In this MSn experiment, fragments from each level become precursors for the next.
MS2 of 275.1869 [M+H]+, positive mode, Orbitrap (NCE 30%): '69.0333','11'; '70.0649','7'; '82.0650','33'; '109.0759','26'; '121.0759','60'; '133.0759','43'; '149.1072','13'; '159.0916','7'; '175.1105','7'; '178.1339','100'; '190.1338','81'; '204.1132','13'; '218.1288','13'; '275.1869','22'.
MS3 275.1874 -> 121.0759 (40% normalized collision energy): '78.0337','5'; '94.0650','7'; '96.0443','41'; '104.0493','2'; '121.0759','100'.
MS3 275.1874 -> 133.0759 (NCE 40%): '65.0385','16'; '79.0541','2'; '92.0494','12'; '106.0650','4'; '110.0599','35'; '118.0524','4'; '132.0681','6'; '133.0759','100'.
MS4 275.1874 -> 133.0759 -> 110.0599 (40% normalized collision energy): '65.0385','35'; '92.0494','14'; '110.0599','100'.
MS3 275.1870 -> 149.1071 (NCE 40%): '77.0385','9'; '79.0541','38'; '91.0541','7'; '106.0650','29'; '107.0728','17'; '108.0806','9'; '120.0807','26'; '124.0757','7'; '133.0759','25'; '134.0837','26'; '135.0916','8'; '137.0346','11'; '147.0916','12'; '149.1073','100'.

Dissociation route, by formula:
C15H23N4O+ -(C8H14N2O)-> C7H9N2+
C15H23N4O+ -(C7H14N2O)-> C8H9N2+
C15H23N4O+ -(C6H10N2O)-> C9H13N2+
FORMULA	C15H22N4O
SMILES	CN1CCN(c2ncccc2CNC(=O)C2CC2)CC1
